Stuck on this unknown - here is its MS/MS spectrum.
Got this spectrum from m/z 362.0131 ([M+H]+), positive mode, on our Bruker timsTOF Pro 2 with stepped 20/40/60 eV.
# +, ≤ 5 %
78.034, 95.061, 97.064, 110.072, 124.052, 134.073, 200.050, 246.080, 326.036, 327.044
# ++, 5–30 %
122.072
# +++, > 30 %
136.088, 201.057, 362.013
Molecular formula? C13H13Cl2N3O3S
Key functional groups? benzene ring; aryl chloride
Structure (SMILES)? O=S1(=O)CCc2nnc(COc3ccc(Cl)cc3Cl)n2CC1
